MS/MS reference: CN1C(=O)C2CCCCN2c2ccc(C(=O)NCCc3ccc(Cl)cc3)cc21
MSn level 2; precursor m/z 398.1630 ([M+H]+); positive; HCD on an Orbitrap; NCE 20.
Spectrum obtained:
• 189.139:7 (C12H17N2+)
• 217.134:25 (C13H17N2O+)
• 243.113:12 (C14H15N2O2+)
• 398.163:100 (C22H25ClN3O2+)
